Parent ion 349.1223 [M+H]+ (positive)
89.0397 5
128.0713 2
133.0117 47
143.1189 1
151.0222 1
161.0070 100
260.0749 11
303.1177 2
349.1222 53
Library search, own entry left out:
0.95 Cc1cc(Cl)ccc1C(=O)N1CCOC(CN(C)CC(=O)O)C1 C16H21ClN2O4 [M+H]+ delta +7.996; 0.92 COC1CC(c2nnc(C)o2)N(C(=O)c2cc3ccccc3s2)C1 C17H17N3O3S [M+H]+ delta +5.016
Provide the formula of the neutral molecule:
C17H20N2O4S
Which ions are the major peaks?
260.0749 C14H14NO2S+; 161.0070 C9H5OS+; 133.0117 C8H5S+
Assigned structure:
C1COC(CN(C)CC(=O)O)CN1C(=O)c1ccc2sccc2c1
MS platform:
Bruker timsTOF Pro 2
Collision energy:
20/40/60 eV combined
CCS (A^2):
181.0
